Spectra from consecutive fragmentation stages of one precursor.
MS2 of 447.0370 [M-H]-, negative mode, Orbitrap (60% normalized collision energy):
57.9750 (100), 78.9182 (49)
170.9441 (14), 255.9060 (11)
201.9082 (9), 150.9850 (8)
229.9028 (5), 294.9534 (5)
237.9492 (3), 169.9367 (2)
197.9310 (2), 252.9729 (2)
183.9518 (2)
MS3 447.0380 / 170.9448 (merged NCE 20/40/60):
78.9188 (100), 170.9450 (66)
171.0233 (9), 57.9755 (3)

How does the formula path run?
C20H20BrN2O3S-, minus C14H16N2O2S gives C6H4BrO-
Formula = C20H21BrN2O3S
Smiles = O=C(NC(=S)N1CCOCC1)c1ccc(OCCc2ccccc2)c(Br)c1
